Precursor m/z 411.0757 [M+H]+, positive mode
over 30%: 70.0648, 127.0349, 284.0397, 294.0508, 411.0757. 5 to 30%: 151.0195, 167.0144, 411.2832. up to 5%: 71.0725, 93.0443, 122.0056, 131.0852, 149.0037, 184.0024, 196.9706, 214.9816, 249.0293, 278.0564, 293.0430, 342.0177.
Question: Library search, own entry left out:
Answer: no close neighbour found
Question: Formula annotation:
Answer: C17H16F2N4O2S2
Question: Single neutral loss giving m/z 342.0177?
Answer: C4H7N
Question: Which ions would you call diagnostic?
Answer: 70.0648 = pyrrolinium (proline/pyrrolidine immonium)
Question: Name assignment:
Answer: 1-[(3-{[(3,5-DIFLUOROPHENYL)METHYL]SULFANYL}-[1,2,4]TRIAZOLO[4,3-A]PYRIDIN-8-YL)SULFONYL]PYRROLIDINE
Question: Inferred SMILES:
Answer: O=S(=O)(c1cccn2c(SCc3cc(F)cc(F)c3)nnc12)N1CCCC1
Question: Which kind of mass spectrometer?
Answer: Orbitrap ID-X
Question: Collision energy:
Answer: stepped or merged NCE 20/45/60
